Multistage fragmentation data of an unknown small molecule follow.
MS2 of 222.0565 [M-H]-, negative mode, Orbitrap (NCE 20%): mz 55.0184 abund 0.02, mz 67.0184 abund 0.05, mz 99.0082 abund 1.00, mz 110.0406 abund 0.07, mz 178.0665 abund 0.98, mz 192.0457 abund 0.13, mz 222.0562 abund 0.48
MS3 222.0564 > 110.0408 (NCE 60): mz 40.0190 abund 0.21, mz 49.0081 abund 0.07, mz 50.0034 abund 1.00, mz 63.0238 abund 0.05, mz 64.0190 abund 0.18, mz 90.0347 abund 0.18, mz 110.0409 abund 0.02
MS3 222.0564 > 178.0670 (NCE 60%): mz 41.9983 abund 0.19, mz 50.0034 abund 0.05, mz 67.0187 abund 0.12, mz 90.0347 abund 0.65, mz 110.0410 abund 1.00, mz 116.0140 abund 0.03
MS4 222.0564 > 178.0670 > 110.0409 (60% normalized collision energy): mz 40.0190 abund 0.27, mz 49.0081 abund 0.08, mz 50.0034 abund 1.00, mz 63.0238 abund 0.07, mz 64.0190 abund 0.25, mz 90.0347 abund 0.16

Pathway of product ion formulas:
C11H9FNO3- -(C5H4O3)-> C6H5FN-
C11H9FNO3- -(CO2)-> C10H9FNO- -(C4H4O)-> C6H5FN-
1. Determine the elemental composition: C11H10FNO3
2. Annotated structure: c1ccc(F)cc1N1CC(C(=O)O)CC1=O
